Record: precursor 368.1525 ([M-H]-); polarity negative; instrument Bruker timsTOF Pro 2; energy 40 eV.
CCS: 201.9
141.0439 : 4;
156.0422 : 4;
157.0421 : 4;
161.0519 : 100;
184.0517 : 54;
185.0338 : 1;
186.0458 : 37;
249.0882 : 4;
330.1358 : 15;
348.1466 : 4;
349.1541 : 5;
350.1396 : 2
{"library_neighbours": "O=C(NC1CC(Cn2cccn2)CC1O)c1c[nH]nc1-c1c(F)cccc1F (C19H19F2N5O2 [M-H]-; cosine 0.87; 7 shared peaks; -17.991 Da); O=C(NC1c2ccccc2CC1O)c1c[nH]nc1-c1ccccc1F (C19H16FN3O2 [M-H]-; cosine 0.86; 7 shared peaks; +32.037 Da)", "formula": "C19H20FN5O2", "fragments": "349.1541 C19H19N5O2-; 330.1358 C19H16N5O-; 186.0458 C10H5FN3-; 184.0517 C10H6N3O-; 161.0519 C9H6FN2-", "groups": "amide; alcohol; benzene ring; pyrazole; aryl fluoride", "smiles": "O=C(NC1CC(Cn2cccn2)CC1O)c1c[nH]nc1-c1ccccc1F"}
